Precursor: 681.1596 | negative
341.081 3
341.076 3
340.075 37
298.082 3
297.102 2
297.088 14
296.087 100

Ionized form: [2M-H]-. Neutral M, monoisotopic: 341.0830. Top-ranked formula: C16H17ClFNO4. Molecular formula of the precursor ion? C32H33Cl2F2N2O8-. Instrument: Bruker timsTOF Pro 2. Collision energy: 20 eV. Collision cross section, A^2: 252.8.
